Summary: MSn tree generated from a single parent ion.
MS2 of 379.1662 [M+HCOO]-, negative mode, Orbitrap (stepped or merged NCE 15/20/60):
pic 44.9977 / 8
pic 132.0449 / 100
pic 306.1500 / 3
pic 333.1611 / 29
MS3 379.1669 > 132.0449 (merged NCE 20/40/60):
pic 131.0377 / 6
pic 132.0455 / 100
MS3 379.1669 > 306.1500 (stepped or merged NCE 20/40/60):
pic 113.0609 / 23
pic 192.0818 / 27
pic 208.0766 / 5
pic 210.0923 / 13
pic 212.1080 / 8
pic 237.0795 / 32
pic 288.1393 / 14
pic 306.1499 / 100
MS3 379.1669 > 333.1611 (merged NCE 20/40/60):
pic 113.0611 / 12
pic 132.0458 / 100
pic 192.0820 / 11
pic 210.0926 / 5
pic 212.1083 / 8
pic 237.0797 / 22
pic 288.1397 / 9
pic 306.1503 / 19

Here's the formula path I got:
C22H23N2O4- -(C14H17NO3)-> C8H6NO-
C22H23N2O4- -(C2H3NO2)-> C20H20NO2-
C22H23N2O4- -(CH2O2)-> C21H21N2O2-
- Formula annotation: C21H22N2O2
- Which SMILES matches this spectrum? N#CCc1ccc(OCc2cccc(NC(=O)C3CCCC3)c2)cc1
